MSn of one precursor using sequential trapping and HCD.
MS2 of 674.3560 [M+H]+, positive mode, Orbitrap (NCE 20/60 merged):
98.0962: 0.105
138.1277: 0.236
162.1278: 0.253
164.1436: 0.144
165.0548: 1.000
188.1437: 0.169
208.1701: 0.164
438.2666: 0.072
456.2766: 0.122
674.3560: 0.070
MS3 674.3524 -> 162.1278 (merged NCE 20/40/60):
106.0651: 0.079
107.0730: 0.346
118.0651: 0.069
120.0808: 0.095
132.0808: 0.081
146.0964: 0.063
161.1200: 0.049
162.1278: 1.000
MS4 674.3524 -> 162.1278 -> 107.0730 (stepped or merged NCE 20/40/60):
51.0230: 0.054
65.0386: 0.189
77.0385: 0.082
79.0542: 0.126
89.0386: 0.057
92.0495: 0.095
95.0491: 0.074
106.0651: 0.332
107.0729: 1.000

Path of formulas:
C36H52NO11+ -(C25H36O11)-> C11H16N+ -(C4H7)-> C7H9N+
formula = C36H51NO11
class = Steroidal alkaloids
smiles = c1cc(C(=O)OC2CCC3(C)C4CCC5C6(O)CC(O)C7(O)C(CN8CC(C)CCC8C7(C)O)C6(O)CC53OC24O)cc(OC)c1OC
name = veratridine
reported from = Zieria smithii, Zanthoxylum ovalifolium, Xanthorrhoea preissii, among others
